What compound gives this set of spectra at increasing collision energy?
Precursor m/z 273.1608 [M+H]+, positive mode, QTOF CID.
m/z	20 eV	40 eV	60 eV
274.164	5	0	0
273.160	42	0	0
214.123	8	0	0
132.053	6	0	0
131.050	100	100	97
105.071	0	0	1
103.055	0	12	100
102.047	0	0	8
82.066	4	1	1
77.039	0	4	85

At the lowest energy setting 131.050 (C9H7O+) is the base peak; at the highest, 103.055 (C8H7+) is.
Q: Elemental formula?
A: C16H20N2O2
Q: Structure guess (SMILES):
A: CC(=O)NC1CCN(Cc2coc3ccccc23)CC1
